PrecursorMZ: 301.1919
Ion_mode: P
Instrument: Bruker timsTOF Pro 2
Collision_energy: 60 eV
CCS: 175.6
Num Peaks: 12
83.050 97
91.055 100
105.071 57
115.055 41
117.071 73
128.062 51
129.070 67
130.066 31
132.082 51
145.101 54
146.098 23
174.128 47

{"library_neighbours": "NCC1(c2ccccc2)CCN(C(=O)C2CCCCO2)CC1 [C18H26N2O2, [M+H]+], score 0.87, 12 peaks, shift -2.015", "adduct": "[M+H]+", "candidate_formulas": "C18H24N2O2 (+2.8 ppm), C15H28ClF3 (+4.9 ppm), C13H25ClN6 (+5.7 ppm), C13H22F2N6 (-9.3 ppm); 17 CHNOPSFCl formulas within 10 ppm", "formula": "C18H24N2O2", "smiles": "NCC1(c2ccccc2)CCN(C(=O)C2C3COCC32)CC1", "name": "1-{1-[(1R,5S,6R)-3-oxabicyclo[3.1.0]hexane-6-carbonyl]-4-phenylpiperidin-4-yl}methanamine"}
